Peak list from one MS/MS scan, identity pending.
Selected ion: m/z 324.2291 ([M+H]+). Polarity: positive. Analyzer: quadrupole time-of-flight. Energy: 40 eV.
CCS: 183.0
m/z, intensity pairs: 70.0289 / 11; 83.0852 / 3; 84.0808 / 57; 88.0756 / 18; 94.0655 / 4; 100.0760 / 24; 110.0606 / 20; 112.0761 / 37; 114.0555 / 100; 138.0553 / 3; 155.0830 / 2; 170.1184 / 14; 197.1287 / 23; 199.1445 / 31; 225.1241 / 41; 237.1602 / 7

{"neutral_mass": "323.2209", "precursor_ion": "C17H30N3O3+", "fragments": "225.1241 C11H17N2O3+, 199.1445 C10H19N2O2+, 197.1287 C10H17N2O2+, 114.0555 C5H8NO2+, 112.0761 C6H10NO+, 110.0606 C6H8NO+, 100.0760 C5H10NO+, 84.0808 C5H10N+", "diagnostic_ions": "100.0760 = methylene-morpholinium; 84.0808 = tetrahydropyridinium (piperidine type)", "formula": "C17H29N3O3", "rdbe": "5", "groups": "amide, urea, piperidine, morpholine", "smiles": "O=C(NCC1CCCC1)N1CCCC(C(=O)N2CCOCC2)C1"}
